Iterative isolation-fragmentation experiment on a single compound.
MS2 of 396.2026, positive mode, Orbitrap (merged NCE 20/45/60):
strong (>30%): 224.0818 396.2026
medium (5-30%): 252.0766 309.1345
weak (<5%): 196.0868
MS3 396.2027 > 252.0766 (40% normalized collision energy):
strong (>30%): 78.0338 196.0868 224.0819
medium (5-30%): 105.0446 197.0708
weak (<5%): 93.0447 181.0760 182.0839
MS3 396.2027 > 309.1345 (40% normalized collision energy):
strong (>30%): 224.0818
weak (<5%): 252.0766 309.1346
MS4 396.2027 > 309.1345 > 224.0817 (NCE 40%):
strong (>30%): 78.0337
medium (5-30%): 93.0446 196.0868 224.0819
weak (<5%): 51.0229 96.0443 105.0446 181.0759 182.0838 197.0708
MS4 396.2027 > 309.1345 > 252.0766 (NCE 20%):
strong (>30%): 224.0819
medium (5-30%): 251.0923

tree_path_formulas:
C21H26N5O3+ -(C7H16N2O)-> C14H10N3O2+
C21H26N5O3+ -(C4H9NO)-> C17H17N4O2+ -(C4H7NO)-> C13H10N3O+
C21H26N5O3+ -(C4H9NO)-> C17H17N4O2+ -(C3H7N)-> C14H10N3O2+
1. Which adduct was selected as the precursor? [M+H]+
2. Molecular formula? C21H25N5O3
3. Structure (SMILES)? C(=O)(Cn1c(=O)n(-c2ccccc2)c2ncccc21)NCCCN1CCOCC1
4. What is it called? N-[3-(MORPHOLIN-4-YL)PROPYL]-2-{2-OXO-3-PHENYL-1H,2H,3H-IMIDAZO[4,5-B]PYRIDIN-1-YL}ACETAMIDE
